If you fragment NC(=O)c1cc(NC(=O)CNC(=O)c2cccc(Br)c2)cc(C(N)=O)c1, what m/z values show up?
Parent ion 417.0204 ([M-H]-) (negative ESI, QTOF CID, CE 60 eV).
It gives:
m/z	I
78.9188	100
178.0631	81
193.9592	19
193.9672	7
117.0451	3
107.0608	2
136.0585	2
Collision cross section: 196.1
